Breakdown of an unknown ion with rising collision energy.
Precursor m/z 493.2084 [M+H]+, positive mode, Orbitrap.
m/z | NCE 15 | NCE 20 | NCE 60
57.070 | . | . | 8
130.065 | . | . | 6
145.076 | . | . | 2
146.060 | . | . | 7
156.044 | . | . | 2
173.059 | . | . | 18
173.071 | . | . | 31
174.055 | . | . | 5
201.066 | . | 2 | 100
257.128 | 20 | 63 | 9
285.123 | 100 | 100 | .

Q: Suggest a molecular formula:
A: C26H28N4O6
Q: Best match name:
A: 6-(4-BUTOXYPHENYL)-2-{[3-(3,4,5-TRIMETHOXYPHENYL)-1,2,4-OXADIAZOL-5-YL]METHYL}-2,3-DIHYDROPYRIDAZIN-3-ONE
Q: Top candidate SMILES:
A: n1(Cc2nc(-c3cc(OC)c(OC)c(OC)c3)no2)nc(-c2ccc(OCCCC)cc2)ccc1=O
